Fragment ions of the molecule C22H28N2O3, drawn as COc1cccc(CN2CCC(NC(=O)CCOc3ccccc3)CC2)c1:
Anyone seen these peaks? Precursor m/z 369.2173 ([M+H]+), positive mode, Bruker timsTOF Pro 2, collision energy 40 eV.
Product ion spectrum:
mz,intensity,formula
77.0388,2,C6H5+
82.0654,3,C5H8N+
91.0546,8,C7H7+
121.0654,100,C8H9O+
204.1390,10,C13H18NO+
Collision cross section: 189.8
